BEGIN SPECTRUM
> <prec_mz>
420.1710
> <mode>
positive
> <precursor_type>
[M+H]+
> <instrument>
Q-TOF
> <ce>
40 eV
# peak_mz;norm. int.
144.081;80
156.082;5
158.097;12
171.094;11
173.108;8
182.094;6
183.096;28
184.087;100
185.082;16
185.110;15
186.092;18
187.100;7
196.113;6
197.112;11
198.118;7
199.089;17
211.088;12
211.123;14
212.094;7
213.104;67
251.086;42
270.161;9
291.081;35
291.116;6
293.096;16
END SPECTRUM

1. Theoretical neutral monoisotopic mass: 419.1627
2. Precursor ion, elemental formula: C19H26N5O4S+
3. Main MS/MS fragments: 211.088 C13H11N2O+, 185.082 C10H9N4+, 184.087 C11H10N3+
4. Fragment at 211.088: C13H11N2O+
5. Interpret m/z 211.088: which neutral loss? C6H15N3O3S
6. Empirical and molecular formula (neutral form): C19H25N5O4S
7. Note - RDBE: 10
8. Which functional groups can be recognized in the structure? amide, sulfonamide, benzene ring, morpholine
9. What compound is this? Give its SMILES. Cc1c(C(=O)N2CCOCC2C)nnn1-c1cccc2c1CCN(S(C)(=O)=O)C2
